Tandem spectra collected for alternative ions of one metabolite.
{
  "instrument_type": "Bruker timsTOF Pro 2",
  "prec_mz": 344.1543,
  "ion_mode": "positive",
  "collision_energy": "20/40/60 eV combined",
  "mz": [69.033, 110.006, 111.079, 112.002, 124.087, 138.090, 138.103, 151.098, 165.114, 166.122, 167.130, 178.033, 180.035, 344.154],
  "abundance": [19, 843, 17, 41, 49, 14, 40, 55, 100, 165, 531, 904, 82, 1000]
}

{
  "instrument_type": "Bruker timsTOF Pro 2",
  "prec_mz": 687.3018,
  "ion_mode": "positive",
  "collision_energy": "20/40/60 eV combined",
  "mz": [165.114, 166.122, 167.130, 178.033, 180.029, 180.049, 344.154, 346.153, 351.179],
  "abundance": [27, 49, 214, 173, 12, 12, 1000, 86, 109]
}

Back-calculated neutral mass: 343.1470 from 344.1543 as [M+H]+; 343.1473 from 687.3018 as [2M+H]+.
- Elemental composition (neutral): C17H21N5OS
- Note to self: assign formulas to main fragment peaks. from the [M+H]+ precursor, 178.033 C9H8NOS+; 167.130 C8H15N4+; 165.114 C8H13N4+; 151.098 C7H11N4+; 124.087 C6H10N3+
- Compound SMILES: CC(C)c1nnc2n1CCN(Cc1nc(-c3ccsc3)oc1C)C2
